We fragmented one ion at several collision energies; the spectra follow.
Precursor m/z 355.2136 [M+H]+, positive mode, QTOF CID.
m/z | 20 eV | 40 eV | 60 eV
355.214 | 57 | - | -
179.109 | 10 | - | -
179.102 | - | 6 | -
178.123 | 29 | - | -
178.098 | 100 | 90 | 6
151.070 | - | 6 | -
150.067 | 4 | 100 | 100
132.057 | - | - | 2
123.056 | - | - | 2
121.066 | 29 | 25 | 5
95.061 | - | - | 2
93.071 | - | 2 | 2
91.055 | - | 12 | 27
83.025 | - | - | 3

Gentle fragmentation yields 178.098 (C9H12N3O+) as the main ion, while stronger fragmentation makes 150.067 (C7H8N3O+) the main ion.
{"formula": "C20H26N4O2", "smiles": "COc1ccccc1CN(C(=O)Nc1cc(C2CCC2)nn1C)C1CC1"}
